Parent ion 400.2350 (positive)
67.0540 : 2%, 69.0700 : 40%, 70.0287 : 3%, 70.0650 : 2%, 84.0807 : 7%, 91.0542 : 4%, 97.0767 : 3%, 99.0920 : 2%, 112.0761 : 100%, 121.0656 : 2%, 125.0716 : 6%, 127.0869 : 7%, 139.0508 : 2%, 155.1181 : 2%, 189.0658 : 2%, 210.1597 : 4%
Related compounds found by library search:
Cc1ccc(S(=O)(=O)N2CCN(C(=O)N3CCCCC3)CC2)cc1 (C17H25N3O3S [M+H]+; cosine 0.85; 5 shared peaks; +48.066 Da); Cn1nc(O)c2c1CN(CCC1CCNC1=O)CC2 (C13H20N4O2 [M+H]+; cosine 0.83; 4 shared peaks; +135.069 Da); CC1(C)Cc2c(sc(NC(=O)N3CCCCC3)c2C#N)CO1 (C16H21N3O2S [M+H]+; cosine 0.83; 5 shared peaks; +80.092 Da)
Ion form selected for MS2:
[M+H]+
What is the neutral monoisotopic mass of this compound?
399.2270
Candidate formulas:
C18H30FN5O4 (-1.2 ppm), C21H29N5O3 (+1.7 ppm), C18H33ClF3N3O (+3.3 ppm), C15H31F2N5O5 (-4.0 ppm), C16H35F2N5S2 (-6.2 ppm); 53 CHNOPSFCl formulas within 10 ppm
Proposed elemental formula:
C21H29N5O3
Q: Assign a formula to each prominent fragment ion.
112.0761 C6H10NO+, 84.0807 C5H10N+, 69.0700 C5H9+
Proposed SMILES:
COc1cc(-c2noc(CN3CCN(C(=O)N4CCCCC4)CC3)n2)ccc1C
Instrument:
Bruker timsTOF Pro 2
CE:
60 eV
CCS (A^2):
205.7
